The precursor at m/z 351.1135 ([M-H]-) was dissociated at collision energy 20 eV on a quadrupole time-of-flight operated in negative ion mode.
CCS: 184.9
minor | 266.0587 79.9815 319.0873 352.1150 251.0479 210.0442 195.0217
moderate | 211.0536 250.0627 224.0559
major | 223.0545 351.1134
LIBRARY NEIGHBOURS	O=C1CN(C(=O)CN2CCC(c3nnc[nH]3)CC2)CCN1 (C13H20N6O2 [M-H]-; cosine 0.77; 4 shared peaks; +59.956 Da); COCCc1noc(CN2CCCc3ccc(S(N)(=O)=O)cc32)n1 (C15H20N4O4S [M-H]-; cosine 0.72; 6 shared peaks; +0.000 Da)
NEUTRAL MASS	352.1205
FORMULA	C15H20N4O4S
SMILES	COC(C)c1noc(CN2CCCc3ccc(S(N)(=O)=O)cc32)n1
